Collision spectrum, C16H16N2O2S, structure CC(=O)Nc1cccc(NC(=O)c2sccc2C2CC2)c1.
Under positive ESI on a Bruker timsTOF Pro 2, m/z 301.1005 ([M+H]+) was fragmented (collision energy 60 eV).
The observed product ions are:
(77.039,483)
(79.054,787)
(92.050,51)
(97.011,180)
(121.012,37)
(123.027,999)
(151.022,41)
CCS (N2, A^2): 168.6
